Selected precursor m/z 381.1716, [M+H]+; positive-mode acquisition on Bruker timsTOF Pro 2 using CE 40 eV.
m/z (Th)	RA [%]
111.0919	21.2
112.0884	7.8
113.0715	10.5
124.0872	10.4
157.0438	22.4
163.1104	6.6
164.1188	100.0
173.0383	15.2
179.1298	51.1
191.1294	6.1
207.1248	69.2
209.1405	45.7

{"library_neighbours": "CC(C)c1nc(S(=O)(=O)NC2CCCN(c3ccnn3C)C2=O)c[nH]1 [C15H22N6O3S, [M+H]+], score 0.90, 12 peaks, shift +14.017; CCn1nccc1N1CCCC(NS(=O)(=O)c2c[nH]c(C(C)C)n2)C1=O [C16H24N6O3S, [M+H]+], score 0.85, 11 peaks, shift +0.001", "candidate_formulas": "C16H22ClFN8 (+0.9 ppm), C24H28S2 (+2.8 ppm), C16H24N6O3S (+3.3 ppm), C17H27ClF2N2O3 (-9.2 ppm); 92 CHNOPSFCl formulas within 10 ppm", "formula": "C16H24N6O3S", "fragments": "207.1248 C10H15N4O+, 179.1298 C9H15N4+, 164.1188 C9H14N3+", "smiles": "Cc1cc(N2CCCC(NS(=O)(=O)c3c[nH]c(C(C)C)n3)C2=O)n(C)n1"}
